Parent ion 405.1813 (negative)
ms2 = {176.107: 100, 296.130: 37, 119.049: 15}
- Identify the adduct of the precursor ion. [M-H]-
- Which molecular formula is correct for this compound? C24H26N2O4
- Ring/double-bond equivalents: 13
- Resolved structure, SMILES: Cc1noc(C)c1COc1ccccc1C(=O)N1CCC(c2ccc(O)cc2)CC1
- Which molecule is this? 4-(1-{2-[(3,5-dimethyl-1,2-oxazol-4-yl)methoxy]benzoyl}piperidin-4-yl)phenol
- Which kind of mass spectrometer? Bruker timsTOF Pro 2
- Collision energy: 40 eV
- Collision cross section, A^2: 206.4
